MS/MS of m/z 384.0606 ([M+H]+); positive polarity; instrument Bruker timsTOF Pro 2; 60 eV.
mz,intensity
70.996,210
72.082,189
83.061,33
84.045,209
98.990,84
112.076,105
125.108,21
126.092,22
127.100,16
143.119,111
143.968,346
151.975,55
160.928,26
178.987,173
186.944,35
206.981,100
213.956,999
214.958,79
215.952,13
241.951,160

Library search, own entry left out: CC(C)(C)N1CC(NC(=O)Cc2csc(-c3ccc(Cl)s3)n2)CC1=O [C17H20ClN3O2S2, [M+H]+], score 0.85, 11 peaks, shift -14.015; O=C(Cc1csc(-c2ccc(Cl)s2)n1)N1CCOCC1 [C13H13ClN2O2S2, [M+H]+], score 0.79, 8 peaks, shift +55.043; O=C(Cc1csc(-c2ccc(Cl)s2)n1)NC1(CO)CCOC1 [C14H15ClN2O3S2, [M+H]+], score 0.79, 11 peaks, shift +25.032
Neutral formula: C16H18ClN3O2S2
Fragment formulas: 241.951 C9H5ClNOS2+; 213.956 C8H5ClNS2+; 143.119 C7H15N2O+; 112.076 C6H10NO+; 84.045 C4H6NO+; 83.061 C4H7N2+; 72.082 C4H10N+
Mass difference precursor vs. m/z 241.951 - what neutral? C7H14N2O
Structure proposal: CC(C)N1CCC(NC(=O)Cc2csc(-c3ccc(Cl)s3)n2)C1=O
